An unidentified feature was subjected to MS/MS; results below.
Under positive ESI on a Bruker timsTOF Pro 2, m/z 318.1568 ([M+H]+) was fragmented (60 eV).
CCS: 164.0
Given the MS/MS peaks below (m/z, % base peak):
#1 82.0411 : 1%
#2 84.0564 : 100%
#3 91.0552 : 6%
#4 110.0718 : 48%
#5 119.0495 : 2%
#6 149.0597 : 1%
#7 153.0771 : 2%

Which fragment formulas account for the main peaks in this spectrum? 110.0718 C5H8N3+; 91.0552 C7H7+; 84.0564 C3H6N3+
Loss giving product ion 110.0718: C10H12N2O3
Molecular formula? C15H19N5O3
What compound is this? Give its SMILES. CC(NC(=O)NCCc1ccc2c(c1)OCO2)c1nncn1C
